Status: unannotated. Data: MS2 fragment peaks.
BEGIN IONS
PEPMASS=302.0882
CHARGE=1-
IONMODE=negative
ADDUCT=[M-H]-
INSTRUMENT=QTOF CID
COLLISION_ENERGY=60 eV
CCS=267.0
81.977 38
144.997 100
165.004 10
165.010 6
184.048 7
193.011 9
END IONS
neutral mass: 303.0954
precursor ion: C14H13FN5S-
formula: C14H14FN5S
rdbe: 10
groups: thioether; benzene ring; imidazole; aryl fluoride
smiles: CCn1ccnc1CSc1nnc(-c2ccccc2F)[nH]1
